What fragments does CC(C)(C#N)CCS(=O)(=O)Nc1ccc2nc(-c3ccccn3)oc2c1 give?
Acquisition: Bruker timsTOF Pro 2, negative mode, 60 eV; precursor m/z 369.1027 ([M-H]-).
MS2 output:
103.0302 <9> <C6H3N2->; 104.0141 <7>; 105.0224 <4>; 130.0173 <11> <C7H2N2O->; 131.0249 <98> <C7H3N2O->; 132.0329 <4> <C7H4N2O->; 180.0560 <4> <C11H6N3->; 181.0642 <9>; 182.0489 <14>; 208.0521 <100> <C12H6N3O->; 209.0597 <76>; 210.0671 <94> <C12H8N3O->
